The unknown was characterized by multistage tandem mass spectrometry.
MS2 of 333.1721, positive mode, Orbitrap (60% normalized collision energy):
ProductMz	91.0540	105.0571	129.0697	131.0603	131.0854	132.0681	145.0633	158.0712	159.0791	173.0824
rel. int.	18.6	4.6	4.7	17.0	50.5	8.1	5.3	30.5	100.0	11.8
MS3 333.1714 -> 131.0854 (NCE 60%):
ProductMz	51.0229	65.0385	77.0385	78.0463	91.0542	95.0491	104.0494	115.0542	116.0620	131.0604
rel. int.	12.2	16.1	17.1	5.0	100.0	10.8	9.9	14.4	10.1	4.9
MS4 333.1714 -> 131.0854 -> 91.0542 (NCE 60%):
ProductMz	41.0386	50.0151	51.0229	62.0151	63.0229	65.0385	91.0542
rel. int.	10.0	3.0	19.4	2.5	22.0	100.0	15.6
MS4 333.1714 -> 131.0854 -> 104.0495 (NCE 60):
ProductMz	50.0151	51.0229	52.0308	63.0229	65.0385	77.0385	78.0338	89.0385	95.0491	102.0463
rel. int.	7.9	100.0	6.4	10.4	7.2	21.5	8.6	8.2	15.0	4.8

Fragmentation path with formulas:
C20H21N4O+ -(C10H10N4O)-> C10H11+ -(C3H4)-> C7H7+
adduct	[M+H]+
formula	C20H20N4O
smiles	Cc1ccccc1C1(C(=O)NCc2ccc(-n3ccnc3)nc2)CC1
